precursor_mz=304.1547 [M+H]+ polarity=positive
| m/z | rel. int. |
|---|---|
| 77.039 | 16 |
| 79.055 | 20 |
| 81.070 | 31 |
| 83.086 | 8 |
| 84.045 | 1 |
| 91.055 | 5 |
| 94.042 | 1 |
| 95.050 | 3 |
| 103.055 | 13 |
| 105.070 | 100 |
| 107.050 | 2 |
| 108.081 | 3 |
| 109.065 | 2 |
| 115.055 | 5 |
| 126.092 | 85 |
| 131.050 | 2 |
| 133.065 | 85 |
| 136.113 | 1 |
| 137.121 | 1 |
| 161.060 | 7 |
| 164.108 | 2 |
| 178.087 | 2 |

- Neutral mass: 303.1471
- Which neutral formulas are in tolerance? C17H21NO4 (+1.2 ppm), C18H22FNS (+5.7 ppm), C7H23Cl2N9 (+6.8 ppm), C15H18FN5O (-7.0 ppm), C14H25NO4S (-9.9 ppm); 23 CHNOPSFCl formulas within 10 ppm
- what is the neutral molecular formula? C17H21NO4
- Fragment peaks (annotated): 133.065 C9H9O+; 126.092 C7H12NO+; 105.070 C8H9+; 103.055 C8H7+; 83.086 C6H11+; 81.070 C6H9+; 79.055 C6H7+; 77.039 C6H5+
- Which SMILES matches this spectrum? O=C(O)C1CCC(NC(=O)C2(Oc3ccccc3)CC2)CC1
- Instrument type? Bruker timsTOF Pro 2
- CE: 40 eV
- Collision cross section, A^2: 172.3
